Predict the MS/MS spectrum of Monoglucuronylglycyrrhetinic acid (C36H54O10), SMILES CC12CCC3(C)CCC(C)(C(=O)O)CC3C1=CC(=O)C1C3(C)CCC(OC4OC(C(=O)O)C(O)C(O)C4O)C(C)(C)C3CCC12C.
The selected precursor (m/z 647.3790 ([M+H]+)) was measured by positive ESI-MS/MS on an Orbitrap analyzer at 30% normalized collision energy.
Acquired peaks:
149.1318 2
177.1633 3
217.1583 3
357.2415 5
407.3304 5
435.3250 6
453.3361 100
471.3470 3
